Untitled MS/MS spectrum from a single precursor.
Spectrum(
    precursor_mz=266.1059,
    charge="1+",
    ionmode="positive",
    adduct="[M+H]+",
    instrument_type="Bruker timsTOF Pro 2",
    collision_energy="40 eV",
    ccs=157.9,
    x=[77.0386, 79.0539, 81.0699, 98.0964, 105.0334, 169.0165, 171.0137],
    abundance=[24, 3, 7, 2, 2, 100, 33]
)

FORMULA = C13H16ClN3O
SMILES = O=C(c1[nH]nc(C2CC2)c1Cl)N1CC2CCC1C2
NAME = 2-(4-chloro-3-cyclopropyl-1H-pyrazole-5-carbonyl)-2-azabicyclo[2.2.1]heptane
